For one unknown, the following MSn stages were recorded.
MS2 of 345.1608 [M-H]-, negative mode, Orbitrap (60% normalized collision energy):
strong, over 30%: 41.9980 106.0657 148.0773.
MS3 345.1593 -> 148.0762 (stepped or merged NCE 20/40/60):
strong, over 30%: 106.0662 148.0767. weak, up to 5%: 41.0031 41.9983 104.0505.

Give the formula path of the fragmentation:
C22H21N2O2- -(C13H11NO)-> C9H10NO-
FORMULA	C22H22N2O2
SMILES	CC(=O)Nc1ccc(C)c(C(=O)NC(C)c2cccc3ccccc23)c1
NAME	PLpro inhibitor
